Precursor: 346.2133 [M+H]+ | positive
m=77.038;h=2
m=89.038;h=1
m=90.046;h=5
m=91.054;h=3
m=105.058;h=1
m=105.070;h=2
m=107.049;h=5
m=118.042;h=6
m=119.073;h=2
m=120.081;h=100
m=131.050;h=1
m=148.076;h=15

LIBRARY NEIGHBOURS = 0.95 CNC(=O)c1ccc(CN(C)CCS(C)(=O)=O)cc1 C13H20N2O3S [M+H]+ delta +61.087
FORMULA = C19H27N3O3
FRAGMENTS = 148.076 C9H10NO+; 120.081 C8H10N+; 107.049 C7H7O+; 90.046 C7H6+
DIAGNOSTIC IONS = 91.054 = benzyl/tropylium
SMILES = c1cc(C(=O)NC)ccc1CN(C)CC(=O)N1CCOCC1C1CC1
INSTRUMENT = Bruker timsTOF Pro 2
COLLISION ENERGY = 60 eV
CCS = 186.7
